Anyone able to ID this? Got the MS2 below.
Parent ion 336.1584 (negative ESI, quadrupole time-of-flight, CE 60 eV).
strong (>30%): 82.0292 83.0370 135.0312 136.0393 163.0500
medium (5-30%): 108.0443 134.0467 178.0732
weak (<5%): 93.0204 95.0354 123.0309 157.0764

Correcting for [M-H]-, the parent compound comes out at 336.1584 + 1.0073 = 337.1657 Da.
formula_candidates=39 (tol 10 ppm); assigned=C17H19N7O; error=+1.7 ppm; rdbe=12
How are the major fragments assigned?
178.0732 C7H8N5O-, loss of C10H10N2
163.0500 C6H5N5O-, loss of C11H13N2
134.0467 C5H4N5-, loss of C12H14N2O
Annotated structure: N-[1-(1H-1,3-benzodiazol-2-yl)propyl]-5-(methoxymethyl)-[1,2,4]triazolo[1,5-a]pyrimidin-7-amine (C17H19N7O), CCC(Nc1cc(COC)nc2ncnn12)c1nc2ccccc2[nH]1
